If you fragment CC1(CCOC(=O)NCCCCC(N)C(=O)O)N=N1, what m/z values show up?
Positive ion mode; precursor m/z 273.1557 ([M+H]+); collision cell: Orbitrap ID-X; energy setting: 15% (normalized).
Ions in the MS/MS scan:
peak 273.157 11
peak 227.150 2
peak 199.144 5
peak 182.118 11
peak 173.093 20
peak 138.128 10
peak 130.086 17
peak 128.071 10
peak 127.087 26
peak 116.071 2
peak 84.081 100
peak 55.054 34
